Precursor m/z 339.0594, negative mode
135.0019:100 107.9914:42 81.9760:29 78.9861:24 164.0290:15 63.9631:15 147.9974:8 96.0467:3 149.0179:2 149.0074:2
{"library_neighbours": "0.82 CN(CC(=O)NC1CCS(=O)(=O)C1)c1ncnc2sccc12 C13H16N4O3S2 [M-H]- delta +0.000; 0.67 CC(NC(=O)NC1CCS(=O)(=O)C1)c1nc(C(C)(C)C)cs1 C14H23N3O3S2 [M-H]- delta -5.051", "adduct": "[M-H]-", "candidate_formulas": "C13H16N4O3S2 (+0.9 ppm), C15H17ClF4S (-2.6 ppm), C12H21ClN2O3S2 (-4.5 ppm), C13H13FN4O4S (+7.4 ppm), C7H16ClF3N6O2S (-8.6 ppm); 118 CHNOPSFCl formulas within 10 ppm", "formula": "C13H16N4O3S2", "smiles": "CN(CC(=O)NC1CCS(=O)(=O)C1)c1ncnc2ccsc12", "instrument": "Bruker timsTOF Pro 2", "collision_energy": "60 eV", "ccs": "175.2"}
